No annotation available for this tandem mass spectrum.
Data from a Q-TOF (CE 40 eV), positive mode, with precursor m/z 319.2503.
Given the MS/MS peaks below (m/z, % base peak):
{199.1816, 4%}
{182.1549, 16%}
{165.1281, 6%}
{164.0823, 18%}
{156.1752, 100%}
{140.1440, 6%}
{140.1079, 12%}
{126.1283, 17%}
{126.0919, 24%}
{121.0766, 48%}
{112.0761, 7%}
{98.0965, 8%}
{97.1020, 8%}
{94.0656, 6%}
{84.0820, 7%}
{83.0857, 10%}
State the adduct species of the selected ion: [M+H]+
Assigned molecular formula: C18H30N4O
Structure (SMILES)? CCC1(CC)CCCN(C(=O)NC2CCc3[nH]ncc3C2)CC1
